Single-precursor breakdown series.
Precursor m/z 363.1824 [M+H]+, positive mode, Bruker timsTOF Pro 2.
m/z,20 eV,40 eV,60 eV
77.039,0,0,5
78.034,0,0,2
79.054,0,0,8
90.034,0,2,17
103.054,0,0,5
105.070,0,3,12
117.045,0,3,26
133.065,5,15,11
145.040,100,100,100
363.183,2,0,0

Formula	C21H22N4O2
Smiles	CCc1ccc(C(=O)N2CCN(C(=O)c3cnn4ccccc34)CC2)cc1
